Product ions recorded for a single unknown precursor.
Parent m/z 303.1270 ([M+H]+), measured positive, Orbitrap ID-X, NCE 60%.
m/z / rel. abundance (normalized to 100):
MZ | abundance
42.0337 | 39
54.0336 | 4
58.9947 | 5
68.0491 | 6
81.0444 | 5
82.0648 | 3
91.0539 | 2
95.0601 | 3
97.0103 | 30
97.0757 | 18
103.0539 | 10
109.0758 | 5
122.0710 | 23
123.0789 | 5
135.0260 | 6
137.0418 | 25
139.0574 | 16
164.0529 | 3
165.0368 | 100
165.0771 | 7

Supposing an [M+H]+ ion, M works out to 303.1270 - 1.0073 = 302.1197 Da.
For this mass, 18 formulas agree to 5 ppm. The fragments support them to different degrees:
C15H18N4OS -1.4 ppm, 100%
C7H20ClFN8S -2.3 ppm, 77%
C8H15FN10S +3.8 ppm, 65%
Given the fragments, C15H18N4OS is the most plausible formula (-1.4 ppm; RDBE 9).
Candidate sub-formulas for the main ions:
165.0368 C9H9OS+, loss of C6H10N4
137.0418 C8H9S+, loss of C7H10N4O
122.0710 C6H8N3+, loss of C9H11NOS
97.0757 C5H9N2+, loss of C10H10N2OS
97.0103 C5H5S+, loss of C10H14N4O
Taken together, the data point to Cc1nn(C)cc1C=NNC(=O)c1csc2c1CCCC2 (C15H18N4OS).
